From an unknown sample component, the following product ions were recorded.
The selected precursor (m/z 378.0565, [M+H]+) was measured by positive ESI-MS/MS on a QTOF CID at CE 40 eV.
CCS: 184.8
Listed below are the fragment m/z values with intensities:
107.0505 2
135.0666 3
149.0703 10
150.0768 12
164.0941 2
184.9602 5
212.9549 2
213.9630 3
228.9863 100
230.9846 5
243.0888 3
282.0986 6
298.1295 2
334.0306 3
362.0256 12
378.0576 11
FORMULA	C15H16BrN5O2
SMILES	n1c(C)nc2ccc(NCc3cc(OC)c(OC)cc3Br)nn12
NAME	N-[(2-bromo-4,5-dimethoxyphenyl)methyl]-2-methyl-[1,2,4]triazolo[1,5-b]pyridazin-6-amine
